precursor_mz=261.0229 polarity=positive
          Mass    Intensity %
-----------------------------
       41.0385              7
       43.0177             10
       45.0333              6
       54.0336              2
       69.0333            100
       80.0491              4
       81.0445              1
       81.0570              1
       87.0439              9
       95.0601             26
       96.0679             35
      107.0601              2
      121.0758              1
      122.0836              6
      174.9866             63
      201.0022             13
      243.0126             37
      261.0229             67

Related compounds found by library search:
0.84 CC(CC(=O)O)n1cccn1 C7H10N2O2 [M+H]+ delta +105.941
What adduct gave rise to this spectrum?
[M+H]+
Anyone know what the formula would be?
C9H13BrN2O2
Formula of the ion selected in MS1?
C9H14BrN2O2+
Label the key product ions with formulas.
243.0126 C9H12BrN2O+; 174.9866 C5H8BrN2+; 96.0679 C5H8N2+; 95.0601 C5H7N2+; 69.0333 C4H5O+
Does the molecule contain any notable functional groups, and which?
carboxylic acid, pyrazole, aryl bromide
Give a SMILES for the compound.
Cc1nn(C(C)CC(=O)O)c(C)c1Br
Instrument:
Orbitrap ID-X
Which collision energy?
NCE 20/30/60 merged
